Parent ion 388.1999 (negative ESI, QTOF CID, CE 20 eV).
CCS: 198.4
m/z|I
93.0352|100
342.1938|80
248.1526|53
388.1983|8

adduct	[M+HCOO]-
formula	C18H25N5O2
groups	urea, benzene ring
smiles	CC(C)C(NC(=O)NCCOc1ccccc1)c1nnc2n1CCC2
